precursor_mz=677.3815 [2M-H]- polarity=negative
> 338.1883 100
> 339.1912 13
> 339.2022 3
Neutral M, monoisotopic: 339.1947. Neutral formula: C20H25N3O2. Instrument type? Bruker timsTOF Pro 2. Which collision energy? 20 eV. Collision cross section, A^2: 261.9.
